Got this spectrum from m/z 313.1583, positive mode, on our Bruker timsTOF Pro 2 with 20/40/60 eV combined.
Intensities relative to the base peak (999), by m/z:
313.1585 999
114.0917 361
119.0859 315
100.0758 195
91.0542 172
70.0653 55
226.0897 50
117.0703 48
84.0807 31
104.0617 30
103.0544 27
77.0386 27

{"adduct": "[M+H]+", "neutral_mass": "312.1508", "precursor_ion": "C15H25N2O3S+", "fragments": "226.0897 C11H16NO2S+; 119.0859 C9H11+; 114.0917 C6H12NO+; 100.0758 C5H10NO+; 70.0653 C4H8N+", "neutral_losses": "C4H9NO (morpholine) to 226.0897", "diagnostic_ions": "100.0758 = methylene-morpholinium, 77.0386 = phenyl", "formula": "C15H24N2O3S", "rdbe": "5", "groups": "tertiary amine, sulfonamide, benzene ring, morpholine", "smiles": "Cc1cc(C)c(S(=O)(=O)NCCN2CCOCC2)cc1C"}
